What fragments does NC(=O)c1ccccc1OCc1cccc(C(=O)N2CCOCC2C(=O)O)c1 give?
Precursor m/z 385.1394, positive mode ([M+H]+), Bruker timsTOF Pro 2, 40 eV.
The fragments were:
abundant (over 30%): m/z 119.050 [C8H7O+]
less abundant (5 to 30%): m/z 91.055 [C7H7+] 134.060 [C8H8NO+] 135.044 [C8H7O2+] 172.076 [C11H10NO+] 237.055 [C15H9O3+]
low abundance (up to 5%): m/z 254.082 [C15H12NO3+]
Ion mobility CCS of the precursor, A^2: 183.2
